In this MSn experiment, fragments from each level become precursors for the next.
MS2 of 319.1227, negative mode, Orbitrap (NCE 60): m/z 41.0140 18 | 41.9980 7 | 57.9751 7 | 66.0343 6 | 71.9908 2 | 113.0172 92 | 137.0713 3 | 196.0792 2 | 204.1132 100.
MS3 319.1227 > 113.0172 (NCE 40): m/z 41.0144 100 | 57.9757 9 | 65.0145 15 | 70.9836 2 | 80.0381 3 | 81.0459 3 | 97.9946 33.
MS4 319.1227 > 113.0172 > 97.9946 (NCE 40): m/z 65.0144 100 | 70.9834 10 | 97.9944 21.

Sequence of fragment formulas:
C15H19N4O2S- -(C11H14N2O2)-> C4H5N2S- -(CH3)-> C3H2N2S-
adduct	[M-H]-
formula	C15H20N4O2S
smiles	CC(C)CC(C(=O)Nc1nc(CC(N)=O)cs1)n1cccc1
